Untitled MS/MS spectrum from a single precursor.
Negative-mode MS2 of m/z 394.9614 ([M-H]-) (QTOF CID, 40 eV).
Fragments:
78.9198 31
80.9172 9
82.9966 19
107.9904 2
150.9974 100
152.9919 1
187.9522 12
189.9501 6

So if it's [M-H]-, the molecule itself is 394.9614 + 1.0073 = 395.9687 Da.
The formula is C14H10BrFN4O2S (-1.3 ppm, RDBE 11).
Fragment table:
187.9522 C6H4BrFN-, loss of C8H5N3O2S
150.9974 C6H3N2OS-, loss of C8H6BrFN2O
82.9966 C4H3S-, loss of C10H6BrFN4O2
78.9198 Br-, loss of C14H9FN4O2S; bromide
Substructures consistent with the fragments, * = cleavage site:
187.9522 *Nc1ccc(F)cc1Br
150.9974 *c1noc(-c2cccs2)n1
82.9966 *c1cccs1
Verdict: c1cc(F)cc(Br)c1NC(=O)NCc1noc(-c2cccs2)n1 (formula C14H10BrFN4O2S).
